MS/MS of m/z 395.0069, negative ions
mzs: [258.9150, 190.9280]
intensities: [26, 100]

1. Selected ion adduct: [M-H]-
2. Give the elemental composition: C12H19Cl3O8
3. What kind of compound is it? Organooxygen compounds / Carbohydrates and carbohydrate conjugates
4. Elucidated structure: OC1C(OC2(CCl)OC(CCl)C(O)C2O)OC(CO)C(Cl)C1O
5. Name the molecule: Trichlorogalactosucrose
6. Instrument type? Orbitrap ID-X
7. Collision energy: NCE 15
